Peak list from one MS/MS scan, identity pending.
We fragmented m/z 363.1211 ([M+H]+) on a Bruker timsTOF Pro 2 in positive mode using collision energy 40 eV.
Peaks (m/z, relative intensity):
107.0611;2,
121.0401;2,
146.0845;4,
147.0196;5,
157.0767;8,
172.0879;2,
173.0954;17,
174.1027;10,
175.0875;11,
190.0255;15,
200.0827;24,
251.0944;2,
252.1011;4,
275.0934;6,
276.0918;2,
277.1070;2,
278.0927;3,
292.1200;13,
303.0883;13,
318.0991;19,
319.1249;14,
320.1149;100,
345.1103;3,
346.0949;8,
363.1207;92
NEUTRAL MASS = 362.1127
PRECURSOR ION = C18H15N6O3+
FRAGMENTS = 346.0949 C18H12N5O3+; 200.0827 C11H10N3O+; 190.0255 C8H4N3O3+; 174.1027 C10H12N3+; 157.0767 C10H9N2+
NEUTRAL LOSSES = H3N (ammonia) to 346.0949
FORMULA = C18H14N6O3
SMILES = Cn1ccnc1-c1cccc(NC(=O)c2cnc3[nH]c(=O)[nH]c(=O)c3c2)c1
